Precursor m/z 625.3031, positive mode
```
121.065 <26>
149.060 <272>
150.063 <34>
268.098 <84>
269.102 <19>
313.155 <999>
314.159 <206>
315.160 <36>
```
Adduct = [2M+H]+
Neutral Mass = 312.1474
Formula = C18H20N2O3
Precursor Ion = C36H41N4O6+
Smiles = CCOc1ccccc1C(=O)Nc1ccc(C(=O)N(C)C)cc1
Instrument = Bruker timsTOF Pro 2
Collision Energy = 40 eV
Ccs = 246.1
